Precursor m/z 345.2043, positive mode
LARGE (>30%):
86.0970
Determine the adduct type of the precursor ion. [M+H]+. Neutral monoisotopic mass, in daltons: 344.1961. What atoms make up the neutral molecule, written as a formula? C17H24N6O2. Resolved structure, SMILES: CCN(CC)Cc1nc(C2(NC(=O)c3cnccn3)CCCC2)no1. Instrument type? Bruker timsTOF Pro 2. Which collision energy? 20 eV. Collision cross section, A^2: 183.7.
